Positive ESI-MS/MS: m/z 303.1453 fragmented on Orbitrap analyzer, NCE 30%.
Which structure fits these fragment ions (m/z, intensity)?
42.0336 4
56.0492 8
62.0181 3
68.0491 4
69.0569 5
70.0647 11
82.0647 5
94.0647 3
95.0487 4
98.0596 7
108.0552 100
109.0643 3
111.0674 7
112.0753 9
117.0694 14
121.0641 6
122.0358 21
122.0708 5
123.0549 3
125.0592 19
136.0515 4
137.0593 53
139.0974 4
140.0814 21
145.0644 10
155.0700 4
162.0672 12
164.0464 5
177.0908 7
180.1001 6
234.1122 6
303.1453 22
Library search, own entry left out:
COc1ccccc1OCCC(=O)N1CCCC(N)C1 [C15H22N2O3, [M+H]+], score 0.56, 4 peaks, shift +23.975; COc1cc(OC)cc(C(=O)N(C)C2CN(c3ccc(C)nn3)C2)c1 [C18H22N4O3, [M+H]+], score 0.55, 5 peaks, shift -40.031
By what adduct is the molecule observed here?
[M+H]+
Provide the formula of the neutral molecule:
C15H18N4O3
Interpreted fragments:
137.0593 C8H9O2+; 125.0592 C7H9O2+; 112.0753 C6H10NO+; 108.0552 C5H6N3+; 70.0647 C4H8N+
Substructures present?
amide, methoxy, benzene ring
SMILES:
c1(OC)ccccc1OCC(=O)N1CC(Cn2ccnn2)C1
